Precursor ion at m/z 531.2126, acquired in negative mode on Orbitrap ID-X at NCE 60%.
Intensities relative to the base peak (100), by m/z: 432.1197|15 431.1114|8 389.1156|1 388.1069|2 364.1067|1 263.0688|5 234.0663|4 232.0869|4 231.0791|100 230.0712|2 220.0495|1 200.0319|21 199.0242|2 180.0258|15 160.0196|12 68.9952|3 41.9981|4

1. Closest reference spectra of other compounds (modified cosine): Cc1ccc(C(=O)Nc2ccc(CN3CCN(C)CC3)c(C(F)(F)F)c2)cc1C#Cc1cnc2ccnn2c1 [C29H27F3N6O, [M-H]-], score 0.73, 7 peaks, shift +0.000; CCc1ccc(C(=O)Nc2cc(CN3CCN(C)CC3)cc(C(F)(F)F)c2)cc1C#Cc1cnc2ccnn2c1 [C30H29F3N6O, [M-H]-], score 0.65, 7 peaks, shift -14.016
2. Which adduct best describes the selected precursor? [M-H]-
3. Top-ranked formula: C29H27F3N6O
4. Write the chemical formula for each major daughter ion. 263.0688 C15H10F3O-, 232.0869 C15H10N3-, 41.9981 CNO-
5. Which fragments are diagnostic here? 41.9981 = cyanate
6. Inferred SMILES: c1(C#Cc2cnc3[nH]ncc3c2)cc(C(=O)Nc2ccc(CN3CCN(C)CC3)c(C(F)(F)F)c2)ccc1C
